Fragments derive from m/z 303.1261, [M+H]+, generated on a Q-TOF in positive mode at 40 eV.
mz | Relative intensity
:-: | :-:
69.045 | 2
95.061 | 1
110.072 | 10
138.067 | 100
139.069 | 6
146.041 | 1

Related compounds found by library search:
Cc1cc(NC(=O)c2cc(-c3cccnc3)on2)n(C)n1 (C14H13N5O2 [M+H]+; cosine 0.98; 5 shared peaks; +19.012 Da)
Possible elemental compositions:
C15H15FN4O2 (+3.0 ppm), C11H23FO6S (-3.7 ppm), C10H16ClFN8 (+5.9 ppm), C11H21ClF2N2O3 (-6.8 ppm); 43 CHNOPSFCl formulas within 10 ppm
Which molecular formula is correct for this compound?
C15H15FN4O2
Annotate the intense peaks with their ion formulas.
110.072 C5H8N3+
Can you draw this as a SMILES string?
c1c(NC(=O)C(=O)N2CCc3cccc(F)c32)nn(C)c1C
Identity:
N-(1,5-dimethyl-1H-pyrazol-3-yl)-2-(7-fluoro-2,3-dihydro-1H-indol-1-yl)-2-oxoacetamide
